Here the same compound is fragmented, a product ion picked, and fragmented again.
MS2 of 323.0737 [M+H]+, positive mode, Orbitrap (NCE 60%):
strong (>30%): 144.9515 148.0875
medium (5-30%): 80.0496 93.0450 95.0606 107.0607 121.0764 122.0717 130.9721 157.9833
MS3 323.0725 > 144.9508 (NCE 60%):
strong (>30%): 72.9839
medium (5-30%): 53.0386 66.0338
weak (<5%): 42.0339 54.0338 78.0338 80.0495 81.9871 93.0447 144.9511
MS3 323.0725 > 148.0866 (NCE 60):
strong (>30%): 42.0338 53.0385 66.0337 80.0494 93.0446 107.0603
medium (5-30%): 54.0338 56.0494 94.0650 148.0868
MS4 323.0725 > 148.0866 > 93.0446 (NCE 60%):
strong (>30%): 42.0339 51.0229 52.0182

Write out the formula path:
C14H16ClN4OS+ -(C9H14N4)-> C5H2ClOS+
C14H16ClN4OS+ -(C6H6ClNOS)-> C8H10N3+ -(C3H5N)-> C5H5N2+
FORMULA	C14H15ClN4OS
SMILES	Cc1ccc(N2CC(N(C)C(=O)c3ccc(Cl)s3)C2)nn1
